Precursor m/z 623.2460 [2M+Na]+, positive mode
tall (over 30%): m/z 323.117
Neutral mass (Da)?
300.1274
Deduce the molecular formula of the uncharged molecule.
C17H17FN2O2
Write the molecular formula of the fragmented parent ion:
C34H34F2N4NaO4+
Q: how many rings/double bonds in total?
10
Which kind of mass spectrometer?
Bruker timsTOF Pro 2
Collision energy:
20/40/60 eV combined
CCS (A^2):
221.2
